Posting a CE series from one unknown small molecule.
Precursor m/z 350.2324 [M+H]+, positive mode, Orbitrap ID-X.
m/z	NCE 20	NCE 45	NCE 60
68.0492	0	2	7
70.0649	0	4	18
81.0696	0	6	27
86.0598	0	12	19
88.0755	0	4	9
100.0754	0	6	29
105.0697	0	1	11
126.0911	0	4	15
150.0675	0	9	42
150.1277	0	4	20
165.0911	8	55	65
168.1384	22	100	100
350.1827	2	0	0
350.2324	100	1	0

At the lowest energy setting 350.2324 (C20H32NO4+) is the base peak; at the highest, 168.1384 (C10H18NO+) is.
Interpreted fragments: 168.1384 C10H18NO+, 165.0911 C10H13O2+, 150.1277 C10H16N+, 150.0675 C9H10O2+, 126.0911 C7H12NO+, 105.0697 C8H9+, 100.0754 C5H10NO+, 86.0598 C4H8NO+. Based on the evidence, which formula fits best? C20H31NO4. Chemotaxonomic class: Benzenoids > Phenols > Tyrosols and derivatives. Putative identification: Vernakalant. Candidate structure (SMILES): COc1ccc(CCOC2CCCCC2N2CCC(O)C2)cc1OC.
